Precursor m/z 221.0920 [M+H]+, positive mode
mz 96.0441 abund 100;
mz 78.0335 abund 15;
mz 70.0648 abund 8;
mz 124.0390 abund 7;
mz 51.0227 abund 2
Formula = C11H12N2O3
Diagnostic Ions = 70.0648 = pyrrolinium (proline/pyrrolidine immonium)
Smiles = O=C(O)C1CCCN1C(=O)c1ccccn1
Instrument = Orbitrap ID-X
Collision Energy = NCE 60%
